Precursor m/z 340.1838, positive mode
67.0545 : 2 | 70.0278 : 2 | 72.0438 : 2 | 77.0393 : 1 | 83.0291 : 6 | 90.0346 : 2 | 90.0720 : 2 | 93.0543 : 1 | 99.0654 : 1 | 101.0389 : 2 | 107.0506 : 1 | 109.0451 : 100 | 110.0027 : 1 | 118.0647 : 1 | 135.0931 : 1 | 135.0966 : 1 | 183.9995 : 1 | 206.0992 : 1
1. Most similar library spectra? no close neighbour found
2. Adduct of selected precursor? [M+H]+
3. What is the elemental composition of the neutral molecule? C17H23F2N3O2
4. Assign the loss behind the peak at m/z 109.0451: C10H18FN3O2
5. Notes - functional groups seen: amide; urea; benzene ring; aryl fluoride
6. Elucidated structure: CC(NC(=O)NCC1(c2ccc(F)cc2)CCC1)C(=O)NCCF
7. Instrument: Bruker timsTOF Pro 2
8. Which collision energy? 60 eV
9. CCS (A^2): 173.2
